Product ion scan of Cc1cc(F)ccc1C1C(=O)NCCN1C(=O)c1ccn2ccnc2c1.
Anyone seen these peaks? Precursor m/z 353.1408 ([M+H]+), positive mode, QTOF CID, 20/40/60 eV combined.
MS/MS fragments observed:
90.0346 (61), 117.0453 (296, C7H5N2+), 118.0526 (125, C7H6N2+), 123.0613 (23, C8H8F+), 145.0403 (999), 174.0669 (40), 188.0824 (117), 325.1470 (23, C18H18FN4O+), 353.1423 (740, C19H18FN4O2+)
CCS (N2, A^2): 180.3
